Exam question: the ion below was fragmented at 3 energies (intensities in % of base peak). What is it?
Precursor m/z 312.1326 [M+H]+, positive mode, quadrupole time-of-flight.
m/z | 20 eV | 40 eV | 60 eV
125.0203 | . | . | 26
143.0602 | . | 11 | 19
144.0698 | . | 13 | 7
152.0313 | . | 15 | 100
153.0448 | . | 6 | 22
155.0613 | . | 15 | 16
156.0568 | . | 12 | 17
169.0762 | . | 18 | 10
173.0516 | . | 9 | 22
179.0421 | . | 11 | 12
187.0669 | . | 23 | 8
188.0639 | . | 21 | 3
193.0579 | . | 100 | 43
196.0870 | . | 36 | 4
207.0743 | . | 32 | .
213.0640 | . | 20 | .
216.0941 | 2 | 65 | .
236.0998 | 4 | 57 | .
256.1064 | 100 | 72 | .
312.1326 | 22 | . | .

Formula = C15H16F3N3O
Name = 4-(4-propanoylpiperazin-1-yl)-3-(trifluoromethyl)benzonitrile
Smiles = C(C)C(=O)N1CCN(c2ccc(C#N)cc2C(F)(F)F)CC1
